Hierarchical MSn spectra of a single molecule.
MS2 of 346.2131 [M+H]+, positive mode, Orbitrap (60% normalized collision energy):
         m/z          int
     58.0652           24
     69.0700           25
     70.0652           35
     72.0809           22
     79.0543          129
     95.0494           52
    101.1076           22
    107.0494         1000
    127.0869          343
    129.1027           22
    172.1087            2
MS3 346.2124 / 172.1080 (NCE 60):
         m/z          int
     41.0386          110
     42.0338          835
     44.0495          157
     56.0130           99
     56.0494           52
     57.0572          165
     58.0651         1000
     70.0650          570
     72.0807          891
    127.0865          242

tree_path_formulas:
C19H28N3O3+, minus C12H14O gives C7H14N3O2+
{"formula": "C19H27N3O3", "smiles": "C1CCC(Oc2ccccc2CNC(=O)N2CC(=O)N(C)C(C)C2)C1"}
